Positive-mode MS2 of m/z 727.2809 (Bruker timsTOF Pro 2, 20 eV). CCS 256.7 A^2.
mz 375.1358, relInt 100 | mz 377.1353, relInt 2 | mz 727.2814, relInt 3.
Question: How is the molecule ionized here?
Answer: [2M+Na]+
Question: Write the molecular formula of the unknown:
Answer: C17H24N2O4S
Question: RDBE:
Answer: 7
